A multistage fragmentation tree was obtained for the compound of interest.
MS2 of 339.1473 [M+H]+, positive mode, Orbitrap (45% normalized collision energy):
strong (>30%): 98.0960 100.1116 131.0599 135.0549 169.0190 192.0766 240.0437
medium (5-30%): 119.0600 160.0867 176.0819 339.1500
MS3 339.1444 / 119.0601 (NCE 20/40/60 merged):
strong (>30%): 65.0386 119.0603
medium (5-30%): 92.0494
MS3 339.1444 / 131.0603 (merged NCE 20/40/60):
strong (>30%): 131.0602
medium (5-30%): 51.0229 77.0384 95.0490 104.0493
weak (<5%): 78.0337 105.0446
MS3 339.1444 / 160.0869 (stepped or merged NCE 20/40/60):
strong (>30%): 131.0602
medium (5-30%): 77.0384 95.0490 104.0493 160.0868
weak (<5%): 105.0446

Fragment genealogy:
C15H23N4O3S+, minus C6H13NO3S gives C9H10N3+
1. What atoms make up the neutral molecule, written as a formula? C15H22N4O3S
2. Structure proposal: Cc1nnc(-c2c(C)[nH]c(C)c2S(=O)(=O)N2CCCC(C)C2)o1
3. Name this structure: 1-{[2,5-dimethyl-4-(5-methyl-1,3,4-oxadiazol-2-yl)-1H-pyrrol-3-yl]sulfonyl}-3-methylpiperidine
